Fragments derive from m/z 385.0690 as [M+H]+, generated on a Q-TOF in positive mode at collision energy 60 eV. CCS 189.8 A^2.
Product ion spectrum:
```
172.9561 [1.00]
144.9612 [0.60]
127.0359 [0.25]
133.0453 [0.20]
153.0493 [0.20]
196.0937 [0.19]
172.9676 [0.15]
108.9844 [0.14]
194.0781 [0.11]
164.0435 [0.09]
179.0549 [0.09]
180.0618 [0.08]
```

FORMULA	C18H16Cl2F2N2O
SMILES	CN1CCC(NC(=O)c2ccc(Cl)cc2Cl)C1c1ccc(F)c(F)c1
